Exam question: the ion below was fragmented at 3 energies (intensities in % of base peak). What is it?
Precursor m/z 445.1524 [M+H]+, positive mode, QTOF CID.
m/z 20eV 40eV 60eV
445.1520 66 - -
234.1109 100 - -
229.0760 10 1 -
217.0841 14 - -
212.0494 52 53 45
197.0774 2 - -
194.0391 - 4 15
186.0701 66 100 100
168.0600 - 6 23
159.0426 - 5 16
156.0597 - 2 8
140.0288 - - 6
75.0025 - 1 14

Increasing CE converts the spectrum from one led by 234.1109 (C11H15F3NO+) to one led by 186.0701 (C7H12N3OS+).
Product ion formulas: 234.1109 C11H15F3NO+; 217.0841 C11H12F3O+; 186.0701 C7H12N3OS+; 159.0426 C8H6F3+. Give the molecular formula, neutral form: C19H23F3N4O3S. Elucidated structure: COCCC(NC(=O)Nc1nnc(C2CCOCC2)s1)c1cccc(C(F)(F)F)c1. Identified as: 1-{3-methoxy-1-[3-(trifluoromethyl)phenyl]propyl}-3-[5-(oxan-4-yl)-1,3,4-thiadiazol-2-yl]urea.
